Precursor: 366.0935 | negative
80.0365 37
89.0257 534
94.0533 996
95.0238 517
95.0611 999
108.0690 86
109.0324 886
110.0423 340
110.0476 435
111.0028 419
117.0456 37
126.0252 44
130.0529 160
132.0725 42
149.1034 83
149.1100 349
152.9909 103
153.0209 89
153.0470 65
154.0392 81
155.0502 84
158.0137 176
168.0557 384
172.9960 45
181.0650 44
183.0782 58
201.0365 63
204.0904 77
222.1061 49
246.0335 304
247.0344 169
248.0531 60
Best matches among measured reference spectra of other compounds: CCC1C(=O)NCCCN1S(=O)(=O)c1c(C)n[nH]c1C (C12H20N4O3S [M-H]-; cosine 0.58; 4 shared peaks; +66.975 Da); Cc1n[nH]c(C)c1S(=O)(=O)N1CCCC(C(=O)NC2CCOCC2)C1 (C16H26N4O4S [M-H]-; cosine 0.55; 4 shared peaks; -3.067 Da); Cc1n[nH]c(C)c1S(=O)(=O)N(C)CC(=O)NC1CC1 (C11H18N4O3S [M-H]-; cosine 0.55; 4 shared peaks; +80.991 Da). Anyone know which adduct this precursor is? [M-H]-. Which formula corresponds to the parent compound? C16H18FN3O4S. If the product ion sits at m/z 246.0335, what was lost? C5H9FO2. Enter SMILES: CCc1nc(S(=O)(=O)Nc2ccc(C(=O)O)cc2F)cn1CC1CC1. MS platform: Bruker timsTOF Pro 2. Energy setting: 60 eV. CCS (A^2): 195.5.
